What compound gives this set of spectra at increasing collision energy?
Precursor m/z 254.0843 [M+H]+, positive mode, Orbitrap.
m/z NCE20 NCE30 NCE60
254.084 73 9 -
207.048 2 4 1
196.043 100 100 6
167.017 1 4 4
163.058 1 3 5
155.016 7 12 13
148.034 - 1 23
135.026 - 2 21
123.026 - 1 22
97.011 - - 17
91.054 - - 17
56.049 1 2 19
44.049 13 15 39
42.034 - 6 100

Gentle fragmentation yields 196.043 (C9H10NO2S+) as the main ion, while stronger fragmentation makes 42.034 (C2H4N+) the main ion.
Assigned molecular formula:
C12H15NO3S
Which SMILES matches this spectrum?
O=C(O)c1cc2c(s1)C1(CCNCC1)OCC2
